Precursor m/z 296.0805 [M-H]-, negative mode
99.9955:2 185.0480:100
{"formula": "C13H16ClN3O3", "precursor_ion": "C13H15ClN3O3-", "fragments": "185.0480 C8H10ClN2O-", "smiles": "CCCN(C(=O)c1cc(Cl)c[nH]1)C1CC(=O)N(C)C1=O", "instrument": "Orbitrap ID-X", "collision_energy": "NCE 20"}
